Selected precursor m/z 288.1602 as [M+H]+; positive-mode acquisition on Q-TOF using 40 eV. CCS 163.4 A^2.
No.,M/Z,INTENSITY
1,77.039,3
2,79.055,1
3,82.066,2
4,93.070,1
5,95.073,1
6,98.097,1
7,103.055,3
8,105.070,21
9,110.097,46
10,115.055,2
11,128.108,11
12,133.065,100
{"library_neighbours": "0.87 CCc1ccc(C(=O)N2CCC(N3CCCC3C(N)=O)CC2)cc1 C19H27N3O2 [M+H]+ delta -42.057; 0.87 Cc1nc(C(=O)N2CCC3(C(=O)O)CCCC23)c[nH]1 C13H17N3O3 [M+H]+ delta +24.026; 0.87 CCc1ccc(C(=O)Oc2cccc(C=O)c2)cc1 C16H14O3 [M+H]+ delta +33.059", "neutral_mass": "287.1521", "formula": "C17H21NO3", "fragments": "133.065 C9H9O+, 128.108 C7H14NO+, 110.097 C7H12N+, 105.070 C8H9+", "rdbe": "8", "groups": "amide, phenol, alcohol, benzene ring, piperidine", "smiles": "O=C(C1CCc2cccc(O)c21)N1CCCC2CC21CO"}
